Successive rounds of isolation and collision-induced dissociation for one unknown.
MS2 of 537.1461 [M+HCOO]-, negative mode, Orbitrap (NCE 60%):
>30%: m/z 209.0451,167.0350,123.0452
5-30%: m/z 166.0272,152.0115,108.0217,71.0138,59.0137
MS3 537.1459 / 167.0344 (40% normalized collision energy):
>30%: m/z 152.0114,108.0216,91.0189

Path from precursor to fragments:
C21H29O16-, minus C13H22O12 gives C8H7O4-
Formula: C20H28O14
Class: Hydrolyzable tannins
Name: 6-O-Vanilloylsucrose
Smiles: COc1cc(C(=O)OCC2OC(OC3(CO)OC(CO)C(O)C3O)C(O)C(O)C2O)ccc1O
